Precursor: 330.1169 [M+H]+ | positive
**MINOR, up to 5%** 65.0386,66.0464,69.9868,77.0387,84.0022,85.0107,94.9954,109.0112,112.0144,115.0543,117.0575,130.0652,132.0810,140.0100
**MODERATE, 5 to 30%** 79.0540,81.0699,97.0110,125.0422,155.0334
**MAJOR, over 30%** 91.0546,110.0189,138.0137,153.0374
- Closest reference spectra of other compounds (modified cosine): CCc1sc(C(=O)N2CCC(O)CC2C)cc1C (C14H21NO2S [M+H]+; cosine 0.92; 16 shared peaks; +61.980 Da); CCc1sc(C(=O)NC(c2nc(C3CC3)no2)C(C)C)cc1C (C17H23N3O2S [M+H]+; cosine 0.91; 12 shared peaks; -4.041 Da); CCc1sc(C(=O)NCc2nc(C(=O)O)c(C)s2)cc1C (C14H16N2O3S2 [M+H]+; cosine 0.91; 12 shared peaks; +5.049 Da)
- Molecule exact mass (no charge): 329.1086
- Formula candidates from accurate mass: C18H19NO3S (+3.2 ppm), C10H24ClN5OS2 (-4.4 ppm), C18H16FNO4 (+10.0 ppm); 54 CHNOPSFCl formulas within 10 ppm
- So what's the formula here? C18H19NO3S
- Which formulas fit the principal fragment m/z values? 153.0374 C8H9OS+; 138.0137 C7H6OS+; 110.0189 C6H6S+; 97.0110 C5H5S+; 91.0546 C7H7+
- Predicted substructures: carboxylic acid; amide; benzene ring; thiophene
- Any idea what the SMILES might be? CCc1sc(C(=O)N2CCC(C(=O)O)c3ccccc32)cc1C
- Instrument: Bruker timsTOF Pro 2
- Energy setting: 60 eV
- Collision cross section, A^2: 174.2
